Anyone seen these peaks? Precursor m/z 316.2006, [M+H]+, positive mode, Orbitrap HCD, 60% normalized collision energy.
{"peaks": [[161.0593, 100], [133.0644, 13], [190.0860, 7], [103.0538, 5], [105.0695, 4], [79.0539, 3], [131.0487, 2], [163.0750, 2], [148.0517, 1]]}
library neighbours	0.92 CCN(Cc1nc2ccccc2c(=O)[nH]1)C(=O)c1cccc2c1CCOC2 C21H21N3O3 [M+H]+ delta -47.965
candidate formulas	C13H26ClN7 (-1.6 ppm), C8H23F2N9O2 (-3.0 ppm), C14H21N9 (+4.2 ppm), C18H25N3O2 (-4.3 ppm), C10H26FN5O5 (+4.8 ppm); 10 CHNOPSFCl formulas within 5 ppm
formula	C18H25N3O2
fragments	190.0860 C11H12NO2+, 161.0593 C10H9O2+, 133.0644 C9H9O+
smiles	COc1ccc(C(=O)N2CC3CCCC3(N)C2)c2c1CNCC2
